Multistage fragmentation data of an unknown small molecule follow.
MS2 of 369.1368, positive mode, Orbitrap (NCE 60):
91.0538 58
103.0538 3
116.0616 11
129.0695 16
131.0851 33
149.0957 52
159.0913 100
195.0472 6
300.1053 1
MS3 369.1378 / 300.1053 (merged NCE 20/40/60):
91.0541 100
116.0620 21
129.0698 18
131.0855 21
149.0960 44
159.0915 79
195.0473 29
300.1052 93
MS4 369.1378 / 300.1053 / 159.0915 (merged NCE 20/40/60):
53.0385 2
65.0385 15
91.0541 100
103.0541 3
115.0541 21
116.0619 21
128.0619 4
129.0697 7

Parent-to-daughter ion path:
C19H21N4O2S+, minus C2H3N3 gives C17H18NO2S+
{"adduct": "[M+H]+", "formula": "C19H20N4O2S", "smiles": "c1cc(Cn2cncn2)ccc1NS(=O)(=O)c1ccc2c(c1)CCCC2", "name": "N-{4-[(1H-1,2,4-TRIAZOL-1-YL)METHYL]PHENYL}-5,6,7,8-TETRAHYDRONAPHTHALENE-2-SULFONAMIDE"}
